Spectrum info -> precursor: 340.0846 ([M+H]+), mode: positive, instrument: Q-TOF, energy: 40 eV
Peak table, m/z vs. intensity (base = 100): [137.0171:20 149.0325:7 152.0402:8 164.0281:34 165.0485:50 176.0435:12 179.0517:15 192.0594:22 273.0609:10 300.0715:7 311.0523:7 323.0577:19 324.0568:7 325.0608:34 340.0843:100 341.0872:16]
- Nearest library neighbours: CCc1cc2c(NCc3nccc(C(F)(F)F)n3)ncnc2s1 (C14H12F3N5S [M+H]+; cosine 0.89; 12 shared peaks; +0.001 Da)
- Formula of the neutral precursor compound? C14H12F3N5S
- formula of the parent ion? C14H13F3N5S+
- Functional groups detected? thiophene; pyrimidine; trifluoromethyl
- Give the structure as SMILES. CCc1cc2c(NCc3ncc(C(F)(F)F)cn3)ncnc2s1
